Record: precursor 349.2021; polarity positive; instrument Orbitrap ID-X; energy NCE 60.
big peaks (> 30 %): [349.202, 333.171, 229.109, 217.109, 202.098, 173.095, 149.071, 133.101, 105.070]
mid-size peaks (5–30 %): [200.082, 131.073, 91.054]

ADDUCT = [M+H]+
FRAGMENTS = 333.171 C20H21N4O+; 229.109 C12H13N4O+; 217.109 C11H13N4O+; 202.098 C11H12N3O+; 200.082 C11H10N3O+; 173.095 C10H11N3+; 133.101 C10H13+; 105.070 C8H9+
DIAGNOSTIC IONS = 91.054 = benzyl/tropylium
FORMULA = C21H24N4O
GROUPS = amide, benzene ring, pyridine, pyrazole
SMILES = Cc1cc(C)n(-c2ccc(C(=O)NCc3ccc(C(C)C)cc3)cn2)n1
NAME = 6-(3,5-DIMETHYL-1H-PYRAZOL-1-YL)-N-{[4-(PROPAN-2-YL)PHENYL]METHYL}PYRIDINE-3-CARBOXAMIDE
